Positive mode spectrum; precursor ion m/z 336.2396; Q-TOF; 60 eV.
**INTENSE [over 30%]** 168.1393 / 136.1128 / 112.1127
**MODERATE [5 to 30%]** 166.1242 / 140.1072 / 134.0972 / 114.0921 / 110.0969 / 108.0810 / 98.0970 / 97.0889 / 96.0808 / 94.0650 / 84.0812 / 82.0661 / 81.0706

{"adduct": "[M+H]+", "neutral_mass": "335.2321", "candidate_formulas": "C17H29N5O2 (+0.6 ppm), C12H30ClN9 (+3.1 ppm), C16H33NO6 (+4.6 ppm), C15H28F3N5 (+7.9 ppm); 10 CHNOPSFCl formulas within 10 ppm", "formula": "C17H29N5O2", "precursor_ion": "C17H30N5O2+", "smiles": "COC1CCN(C2CCCC2N(C)Cc2nnc3n2CCOC3)C1"}
